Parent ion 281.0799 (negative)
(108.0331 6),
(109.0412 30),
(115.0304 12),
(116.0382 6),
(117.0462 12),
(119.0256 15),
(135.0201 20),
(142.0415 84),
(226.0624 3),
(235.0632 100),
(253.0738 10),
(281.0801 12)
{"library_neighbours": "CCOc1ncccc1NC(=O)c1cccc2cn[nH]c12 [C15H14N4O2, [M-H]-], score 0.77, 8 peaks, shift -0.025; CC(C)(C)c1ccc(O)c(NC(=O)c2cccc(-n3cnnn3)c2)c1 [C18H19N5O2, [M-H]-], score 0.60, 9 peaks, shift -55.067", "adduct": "[M-H]-", "neutral_mass": "282.0865", "formula": "C13H10N6O2", "fragments": "135.0201 C6H3N2O2-, 119.0256 C6H3N2O-, 109.0412 C5H5N2O-", "smiles": "c1(O)ccncc1NC(=O)c1cccc(-n2cnnn2)c1", "instrument": "Bruker timsTOF Pro 2", "collision_energy": "stepped 20/40/60 eV", "ccs": "162.1"}
